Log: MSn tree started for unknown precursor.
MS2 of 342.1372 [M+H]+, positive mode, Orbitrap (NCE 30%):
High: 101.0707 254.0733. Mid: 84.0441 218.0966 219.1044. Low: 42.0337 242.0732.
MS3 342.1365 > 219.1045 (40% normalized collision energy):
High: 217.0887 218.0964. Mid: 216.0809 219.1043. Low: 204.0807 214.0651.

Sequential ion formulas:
C19H21ClN3O+ -(C3H8ClN2O)-> C16H13N+
1. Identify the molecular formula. C19H20ClN3O
2. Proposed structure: NC(=O)CCNCC(c1ccccc1Cl)c1c[nH]c2ccccc12
